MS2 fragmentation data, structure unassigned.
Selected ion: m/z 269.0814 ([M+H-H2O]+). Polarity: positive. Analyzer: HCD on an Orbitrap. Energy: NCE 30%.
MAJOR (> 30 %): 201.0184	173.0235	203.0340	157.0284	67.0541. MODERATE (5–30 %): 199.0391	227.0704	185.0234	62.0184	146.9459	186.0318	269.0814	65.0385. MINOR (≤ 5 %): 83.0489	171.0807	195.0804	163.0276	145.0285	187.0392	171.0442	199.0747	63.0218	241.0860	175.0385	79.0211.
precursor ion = C16H13O4+
fragments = 203.0340 C11H7O4+; 201.0184 C11H5O4+; 173.0235 C10H5O3+; 157.0284 C10H5O2+; 67.0541 C5H7+
formula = C16H14O5
np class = Shikimates and Phenylpropanoids > Coumarins
name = Heraclenin
smiles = CC1(C)OC1COc1c2occc2cc2ccc(=O)oc12
reported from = Prangos uloptera, Ammi majus, Stauranthus perforatus and 15 more
